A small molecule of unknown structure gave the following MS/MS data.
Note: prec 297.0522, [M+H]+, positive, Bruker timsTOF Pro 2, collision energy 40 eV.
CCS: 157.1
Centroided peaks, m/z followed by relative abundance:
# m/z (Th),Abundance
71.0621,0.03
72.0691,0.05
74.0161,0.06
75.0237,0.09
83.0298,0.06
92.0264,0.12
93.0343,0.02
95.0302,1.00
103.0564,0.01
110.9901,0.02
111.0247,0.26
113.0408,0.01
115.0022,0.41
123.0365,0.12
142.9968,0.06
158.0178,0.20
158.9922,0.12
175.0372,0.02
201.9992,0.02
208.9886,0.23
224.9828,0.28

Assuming [M+H]+, what neutral mass results? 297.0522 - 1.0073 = 296.0449 Da.
formula_candidates=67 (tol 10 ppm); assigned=C10H11F3N2O3S; error=+2.3 ppm; rdbe=5
Consistent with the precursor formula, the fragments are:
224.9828 C7H4F3O3S+, loss of C3H8N2
208.9886 C7H4F3O2S+, loss of C3H8N2O
72.0691 C3H8N2+, loss of C7H4F3O3S
Fragment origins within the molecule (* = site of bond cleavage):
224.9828 *S(=O)(=O)c1ccccc1OC(F)(F)F
72.0691 *NC1CNC1
Correct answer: O=S(=O)(NC1CNC1)c1ccccc1OC(F)(F)F with formula C10H11F3N2O3S
